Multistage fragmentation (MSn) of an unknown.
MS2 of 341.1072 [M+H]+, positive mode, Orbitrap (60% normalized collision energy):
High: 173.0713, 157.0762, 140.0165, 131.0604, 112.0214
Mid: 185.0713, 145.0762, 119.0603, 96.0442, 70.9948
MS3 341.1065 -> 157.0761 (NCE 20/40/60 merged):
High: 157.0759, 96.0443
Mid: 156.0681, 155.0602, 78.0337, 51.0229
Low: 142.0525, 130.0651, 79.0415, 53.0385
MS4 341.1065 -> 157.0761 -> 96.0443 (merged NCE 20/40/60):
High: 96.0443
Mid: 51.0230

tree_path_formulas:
C17H17N4O2S+ -(C7H8N2O2S)-> C10H9N2+
Molecular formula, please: C17H16N4O2S. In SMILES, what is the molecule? Cc1nc(C)c(C(=O)N2CCc3nc4ccccn4c(=O)c3C2)s1.
